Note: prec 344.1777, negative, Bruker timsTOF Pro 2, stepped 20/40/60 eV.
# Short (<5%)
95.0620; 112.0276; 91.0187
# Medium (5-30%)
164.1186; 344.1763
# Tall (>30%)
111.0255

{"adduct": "[M-H]-", "candidate_formulas": "C19H24FN3O2 (-0.8 ppm), C12H21F2N9O (+3.7 ppm), C19H27N3OS (-7.3 ppm), C13H26F3N3O4 (-7.4 ppm), C15H28N3O4P (+9.4 ppm); 37 CHNOPSFCl formulas within 10 ppm", "formula": "C19H24FN3O2", "fragments": "164.1186 C9H14N3-, 111.0255 C6H4FO-", "rdbe": "9", "smiles": "c1(F)cccc(OCCCC(=O)N2CCCC(c3cc(C)[nH]n3)C2)c1"}
